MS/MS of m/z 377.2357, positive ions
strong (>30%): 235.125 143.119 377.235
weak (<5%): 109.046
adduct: [M+H]+
neutral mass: 376.2275
candidate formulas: C19H34ClFN2O2 (-2.3 ppm), C20H29FN4O2 (+2.6 ppm), C17H33FN4O2S (-6.4 ppm), C15H32N6O3S (+7.3 ppm), C17H30F6N2 (-7.7 ppm); 38 CHNOPSFCl formulas within 10 ppm
formula: C20H29FN4O2
fragments: 235.125 C13H16FN2O+, 143.119 C7H15N2O+, 109.046 C7H6F+
name: 3-acetamido-N-{1-[(4-fluorophenyl)methyl]piperidin-4-yl}piperidine-1-carboxamide
smiles: c1cc(CN2CCC(NC(=O)N3CCCC(NC(C)=O)C3)CC2)ccc1F
instrument: Bruker timsTOF Pro 2
collision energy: 20 eV
ccs: 190.8
